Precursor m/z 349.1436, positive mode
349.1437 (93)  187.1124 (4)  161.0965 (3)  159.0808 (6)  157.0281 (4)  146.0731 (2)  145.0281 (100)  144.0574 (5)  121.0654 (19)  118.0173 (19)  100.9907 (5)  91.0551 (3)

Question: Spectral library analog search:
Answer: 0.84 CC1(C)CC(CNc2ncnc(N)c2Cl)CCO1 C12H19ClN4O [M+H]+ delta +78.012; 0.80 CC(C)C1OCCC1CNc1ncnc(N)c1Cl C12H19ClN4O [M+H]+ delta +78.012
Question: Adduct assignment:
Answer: [M+H]+
Question: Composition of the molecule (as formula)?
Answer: C17H21ClN4O2
Question: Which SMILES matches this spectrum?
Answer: COc1ccc(C2(CNc3ncnc(N)c3Cl)CCOCC2)cc1
Question: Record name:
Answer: 5-chloro-N4-{[4-(4-methoxyphenyl)oxan-4-yl]methyl}pyrimidine-4,6-diamine
Question: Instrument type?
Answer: Bruker timsTOF Pro 2
Question: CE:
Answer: 20/40/60 eV combined
Question: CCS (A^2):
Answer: 184.3
